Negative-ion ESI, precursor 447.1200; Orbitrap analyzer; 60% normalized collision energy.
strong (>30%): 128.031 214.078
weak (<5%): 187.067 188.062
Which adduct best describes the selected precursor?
[M+Cl]-
Monoisotopic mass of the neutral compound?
412.1511
Molecular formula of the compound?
C22H19F3N4O
Assigned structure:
O=C(Nc1cc(F)cc(F)c1)C1CCCN(c2ccnc(-c3ccc(F)cc3)n2)C1
